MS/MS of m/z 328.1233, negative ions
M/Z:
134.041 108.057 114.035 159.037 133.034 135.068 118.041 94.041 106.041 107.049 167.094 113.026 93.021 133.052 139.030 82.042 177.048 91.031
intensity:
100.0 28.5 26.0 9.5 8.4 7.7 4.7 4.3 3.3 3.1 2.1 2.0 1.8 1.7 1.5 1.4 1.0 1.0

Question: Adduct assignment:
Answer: [M-H]-
Question: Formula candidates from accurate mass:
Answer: C16H16FN5O2 (+5.4 ppm), C19H15N5O (+8.9 ppm), C12H19N5O6 (-9.0 ppm); 43 CHNOPSFCl formulas within 10 ppm
Question: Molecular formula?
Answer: C16H16FN5O2
Question: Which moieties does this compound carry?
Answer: amide; methoxy; benzene ring; indole; pyrrolidine; aryl fluoride
Question: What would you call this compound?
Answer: 4-fluoro-2-[(2S,4R)-4-methoxy-2-(1H-1,2,4-triazol-5-yl)pyrrolidine-1-carbonyl]-1H-indole
Question: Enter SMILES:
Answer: COC1CC(c2ncn[nH]2)N(C(=O)c2cc3c(F)cccc3[nH]2)C1
Question: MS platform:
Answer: Bruker timsTOF Pro 2
Question: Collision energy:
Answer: 60 eV
Question: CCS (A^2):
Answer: 175.0
